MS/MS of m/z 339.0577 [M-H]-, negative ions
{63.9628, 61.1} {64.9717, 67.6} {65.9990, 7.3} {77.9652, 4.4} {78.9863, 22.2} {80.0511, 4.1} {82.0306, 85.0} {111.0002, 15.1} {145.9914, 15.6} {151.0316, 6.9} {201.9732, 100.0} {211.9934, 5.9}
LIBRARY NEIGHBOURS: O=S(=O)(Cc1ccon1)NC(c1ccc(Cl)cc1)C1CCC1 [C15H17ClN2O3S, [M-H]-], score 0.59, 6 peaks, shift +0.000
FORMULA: C15H17ClN2O3S
SMILES: O=S(=O)(Cc1ccno1)NC(c1ccc(Cl)cc1)C1CCC1
NAME: N-[(4-chlorophenyl)(cyclobutyl)methyl]-1-(1,2-oxazol-5-yl)methanesulfonamide
INSTRUMENT: Bruker timsTOF Pro 2
COLLISION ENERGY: 40 eV
CCS: 175.4
